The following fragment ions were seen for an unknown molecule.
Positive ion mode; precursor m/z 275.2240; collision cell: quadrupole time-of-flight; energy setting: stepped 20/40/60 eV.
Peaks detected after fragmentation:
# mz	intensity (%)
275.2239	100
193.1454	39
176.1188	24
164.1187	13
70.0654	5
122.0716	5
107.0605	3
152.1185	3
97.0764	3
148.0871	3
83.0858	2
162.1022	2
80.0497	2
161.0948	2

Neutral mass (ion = [M+H]+): 275.2240 - 1.0073 = 274.2167 Da.
5 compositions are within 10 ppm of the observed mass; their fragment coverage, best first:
C16H26N4 +3.6 ppm, 98%
C13H27FN4O -0.6 ppm, 10%
C13H30N4S -8.7 ppm, 10%
C16H26N4 accounts for the largest share of fragment intensity and is selected (+3.6 ppm, RDBE 6).
Interpreting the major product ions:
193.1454 C10H17N4+, loss of C6H10
176.1188 C10H14N3+, loss of C6H13N
164.1187 C9H14N3+, loss of C7H13N
122.0716 C6H8N3+, loss of C10H19N
70.0654 C4H8N+, loss of C12H19N3; pyrrolinium (proline/pyrrolidine immonium)
Fragmentation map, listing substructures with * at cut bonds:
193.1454 *NCc1cc(C)nc(N2CCCC2)n1
176.1188 *Cc1cc(C)nc(N2CCCC2)n1
164.1187 *c1cc(C)nc(N2CCCC2)n1
122.0716 *NCc1cc(C)nc(*)n1
The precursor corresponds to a C16H26N4 species with structure n1c(C)cc(CNC2CCCCC2)nc1N1CCCC1.
